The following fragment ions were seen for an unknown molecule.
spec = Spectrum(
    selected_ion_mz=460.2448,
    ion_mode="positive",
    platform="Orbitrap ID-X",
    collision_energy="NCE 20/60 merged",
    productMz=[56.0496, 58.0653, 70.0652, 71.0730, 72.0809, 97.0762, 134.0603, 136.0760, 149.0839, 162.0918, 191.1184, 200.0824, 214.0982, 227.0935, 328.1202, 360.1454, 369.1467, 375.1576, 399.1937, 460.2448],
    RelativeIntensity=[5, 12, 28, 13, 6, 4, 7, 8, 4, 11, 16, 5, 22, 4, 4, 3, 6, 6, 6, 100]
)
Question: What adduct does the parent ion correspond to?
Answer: [M+H]+
Question: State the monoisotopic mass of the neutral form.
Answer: 459.2383
Question: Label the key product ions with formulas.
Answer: 191.1184 C11H15N2O+, 162.0918 C10H12NO+, 71.0730 C4H9N+, 70.0652 C4H8N+, 58.0653 C3H8N+
Question: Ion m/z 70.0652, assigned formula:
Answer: C4H8N+
Question: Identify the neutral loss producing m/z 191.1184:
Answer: C14H15N5O
Question: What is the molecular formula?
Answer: C25H29N7O2
Question: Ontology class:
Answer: Piperazines
Question: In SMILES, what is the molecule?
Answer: COc1cc(N2CCN(C)CC2)ccc1Nc1ncc2c(n1)N(C)c1ccccc1C(=O)N2C
Question: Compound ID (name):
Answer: ERK5-IN-1
